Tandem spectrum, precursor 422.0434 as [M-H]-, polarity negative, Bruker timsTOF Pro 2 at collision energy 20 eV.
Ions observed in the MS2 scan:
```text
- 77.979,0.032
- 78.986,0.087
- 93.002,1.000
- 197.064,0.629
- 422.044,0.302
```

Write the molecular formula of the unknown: C19H22BrNO3S. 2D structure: CC(NC(=O)CS(=O)(=O)CCCc1ccccc1)c1cccc(Br)c1.
